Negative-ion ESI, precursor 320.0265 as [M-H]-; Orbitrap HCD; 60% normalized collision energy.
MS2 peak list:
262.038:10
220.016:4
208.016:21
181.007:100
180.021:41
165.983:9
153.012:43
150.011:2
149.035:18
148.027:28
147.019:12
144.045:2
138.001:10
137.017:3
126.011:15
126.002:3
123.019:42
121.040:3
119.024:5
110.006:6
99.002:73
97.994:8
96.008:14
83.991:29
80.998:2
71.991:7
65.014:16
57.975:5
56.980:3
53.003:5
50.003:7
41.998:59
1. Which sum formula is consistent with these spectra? C14H12ClN3O2S
2. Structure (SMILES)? O=C(Nc1nccs1)C1CC(=O)N(c2cccc(Cl)c2)C1
